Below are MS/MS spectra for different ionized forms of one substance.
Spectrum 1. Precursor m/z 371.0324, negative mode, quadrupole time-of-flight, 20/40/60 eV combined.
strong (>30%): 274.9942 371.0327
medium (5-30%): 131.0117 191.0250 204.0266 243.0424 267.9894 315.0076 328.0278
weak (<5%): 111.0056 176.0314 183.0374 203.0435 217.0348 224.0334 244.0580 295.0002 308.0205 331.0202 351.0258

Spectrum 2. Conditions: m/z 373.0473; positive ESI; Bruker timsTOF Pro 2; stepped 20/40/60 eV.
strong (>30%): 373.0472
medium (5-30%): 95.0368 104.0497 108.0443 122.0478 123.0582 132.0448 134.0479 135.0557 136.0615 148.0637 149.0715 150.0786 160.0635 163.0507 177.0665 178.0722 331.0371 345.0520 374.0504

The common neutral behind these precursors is 372.0397 from 371.0324 as [M-H]-; 372.0400 from 373.0473 as [M+H]+.
{"formula": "C15H11F3N2O4S", "fragments": "from the [M+H]+ precursor, 160.0635 C9H8N2O+; 150.0786 C8H10N2O+; 135.0557 C7H7N2O+; 134.0479 C7H6N2O+; 122.0478 C6H6N2O+", "smiles": "N(c1ccc2c(c1)NC(=O)C(C)O2)S(=O)(=O)c1ccc(F)c(F)c1F"}
